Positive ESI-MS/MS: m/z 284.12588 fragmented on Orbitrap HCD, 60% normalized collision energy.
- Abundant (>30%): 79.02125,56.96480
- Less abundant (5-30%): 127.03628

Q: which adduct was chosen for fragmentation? [M+Na]+. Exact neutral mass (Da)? 261.1365. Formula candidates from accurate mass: C15H19NO3 (+0.6 ppm), C13H21F2NS (+1.5 ppm), C8H19N7OS (-2.0 ppm), C12H20FNO4 (-3.7 ppm), C10H20ClN5O (+3.9 ppm); 6 CHNOPSFCl formulas within 5 ppm. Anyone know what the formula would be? C15H19NO3. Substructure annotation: carboxylic acid; amide; benzene ring. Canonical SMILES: c1ccccc1C1CCC(NC(C)=O)(C(=O)O)CC1.
